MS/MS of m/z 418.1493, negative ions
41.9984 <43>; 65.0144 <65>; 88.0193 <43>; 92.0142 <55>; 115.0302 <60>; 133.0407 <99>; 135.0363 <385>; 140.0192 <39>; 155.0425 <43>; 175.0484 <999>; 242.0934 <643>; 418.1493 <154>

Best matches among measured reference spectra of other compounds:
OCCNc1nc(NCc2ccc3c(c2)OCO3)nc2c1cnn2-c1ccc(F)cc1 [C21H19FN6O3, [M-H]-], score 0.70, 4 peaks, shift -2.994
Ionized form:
[M-H]-
Exact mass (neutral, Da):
419.1569
So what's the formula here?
C20H20F3N5O2
Proposed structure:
CN(c1ncccc1C(F)(F)F)C1CCCN(C(=O)c2cc(-c3ccco3)[nH]n2)C1
Instrument:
Orbitrap ID-X, MSn scans merged into one pseudo-MS2
Collision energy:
merged NCE 20/40/45/60
